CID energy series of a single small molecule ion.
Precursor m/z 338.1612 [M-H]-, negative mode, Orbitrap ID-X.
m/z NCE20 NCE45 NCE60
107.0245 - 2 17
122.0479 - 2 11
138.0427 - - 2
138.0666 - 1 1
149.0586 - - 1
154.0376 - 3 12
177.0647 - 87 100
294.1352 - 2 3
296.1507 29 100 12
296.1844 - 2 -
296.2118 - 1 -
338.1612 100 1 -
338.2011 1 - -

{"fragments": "296.1507 C16H18N5O-", "formula": "C18H21N5O2", "smiles": "CCc1ccc(CN(C(C)=O)c2nc3nc(C)c(C)c(=O)n3[nH]2)cc1", "name": "N-{5,6-DIMETHYL-7-OXO-4H,7H-[1,2,4]TRIAZOLO[1,5-A]PYRIMIDIN-2-YL}-N-[(4-ETHYLPHENYL)METHYL]ACETAMIDE"}
